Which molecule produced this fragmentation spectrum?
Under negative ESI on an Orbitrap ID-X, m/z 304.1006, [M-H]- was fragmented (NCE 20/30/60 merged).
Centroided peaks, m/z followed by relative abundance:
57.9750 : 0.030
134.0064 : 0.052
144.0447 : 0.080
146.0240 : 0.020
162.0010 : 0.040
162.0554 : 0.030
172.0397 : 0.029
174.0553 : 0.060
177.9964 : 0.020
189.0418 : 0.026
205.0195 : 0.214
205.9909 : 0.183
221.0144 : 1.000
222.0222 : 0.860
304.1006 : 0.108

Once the [M-H]- adduct is accounted for, M = 304.1006 + 1.0073 = 305.1079 Da.
The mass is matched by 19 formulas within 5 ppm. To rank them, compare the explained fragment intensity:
C16H19NO3S -2.3 ppm, 99%
C10H18F3NO6 -2.4 ppm, 90%
C9H19N7OS2 -4.5 ppm, 88%
Note: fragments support C16H19NO3S best. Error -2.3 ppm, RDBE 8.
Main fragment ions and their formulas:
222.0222 C10H8NO3S-, loss of C6H10
221.0144 C10H7NO3S-, loss of C6H11
205.9909 C9H4NO3S-, loss of C7H14
205.0195 C10H7NO2S-, loss of C6H11O
144.0447 C9H6NO-, loss of C7H12O2S
Possible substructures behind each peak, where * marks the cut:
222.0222 *[S+]([O-])c1c(O)c2ccccc2n(C)c1=O
221.0144 *[S+]([O-])c1c(O)c2ccccc2n(C)c1=O
205.9909 *n1c(=O)c([S+](*)[O-])c(O)c2ccccc21
205.0195 *c1c([S+](*)[O-])c(=O)n(C)c2ccccc12
The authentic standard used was 3-(cyclohexylsulfinyl)-4-hydroxy-1-methyl-2(1H)-quinolinone, C16H19NO3S, SMILES C1([S+]([O-])c2c(O)c3ccccc3n(C)c2=O)CCCCC1.
